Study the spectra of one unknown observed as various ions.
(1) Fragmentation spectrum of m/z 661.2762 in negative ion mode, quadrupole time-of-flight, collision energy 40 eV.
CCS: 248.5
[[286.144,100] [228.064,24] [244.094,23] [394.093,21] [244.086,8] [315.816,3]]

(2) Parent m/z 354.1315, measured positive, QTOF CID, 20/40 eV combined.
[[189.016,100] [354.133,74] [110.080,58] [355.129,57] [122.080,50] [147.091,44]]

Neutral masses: 331.1417 from 661.2762 as [2M-H]-; 331.1423 from 354.1315 as [M+Na]+.
Formula: C18H21NO5
Fragments: from the [M+Na]+ precursor, 189.016 C8H6NaO4+
Smiles: Cc1coc(CC(=O)O)c1C(=O)N(C)c1ccc(OC(C)C)cc1
